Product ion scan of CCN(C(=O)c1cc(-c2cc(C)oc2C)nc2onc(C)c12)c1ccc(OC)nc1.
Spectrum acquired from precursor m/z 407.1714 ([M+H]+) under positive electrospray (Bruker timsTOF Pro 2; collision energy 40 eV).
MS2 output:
big peaks (> 30 %): [161.035 / 257.093 / 322.111 / 336.131 / 337.125 / 350.127 / 363.111 / 364.120 / 365.137 / 377.127 / 379.141 / 380.159]
mid-size peaks (5–30 %): [215.082 / 308.108 / 323.110 / 335.118]
Collision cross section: 195.7
